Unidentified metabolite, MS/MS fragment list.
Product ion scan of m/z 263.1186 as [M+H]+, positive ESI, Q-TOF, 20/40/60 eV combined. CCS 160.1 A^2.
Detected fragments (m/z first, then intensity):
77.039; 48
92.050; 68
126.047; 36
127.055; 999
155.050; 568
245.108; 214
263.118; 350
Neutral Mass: 262.1106
Precursor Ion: C17H15N2O+
Fragments: 245.108 C17H13N2+, 155.050 C11H7O+, 127.055 C10H7+, 126.047 C10H6+, 92.050 C6H6N+, 77.039 C6H5+
Neutral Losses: H2O (water) to 245.108
Diagnostic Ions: 77.039 = phenyl
Formula: C17H14N2O
Rdbe: 12
Groups: amide; benzene ring; pyridine
Smiles: Cc1cccnc1NC(=O)c1ccc2ccccc2c1
